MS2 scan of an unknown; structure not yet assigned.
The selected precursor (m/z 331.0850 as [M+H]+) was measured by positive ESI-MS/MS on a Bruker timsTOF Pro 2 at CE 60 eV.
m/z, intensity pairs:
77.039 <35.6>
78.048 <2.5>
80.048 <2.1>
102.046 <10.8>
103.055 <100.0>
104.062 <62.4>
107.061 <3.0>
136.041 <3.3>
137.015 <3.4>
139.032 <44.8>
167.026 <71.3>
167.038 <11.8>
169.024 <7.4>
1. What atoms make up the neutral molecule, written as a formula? C17H15ClN2O3
2. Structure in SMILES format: Cc1cc(Cl)c(C(=O)Nc2ccc3c(c2)OCC(=O)N3)cc1C
3. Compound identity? 2-chloro-4,5-dimethyl-N-(3-oxo-3,4-dihydro-2H-1,4-benzoxazin-7-yl)benzamide
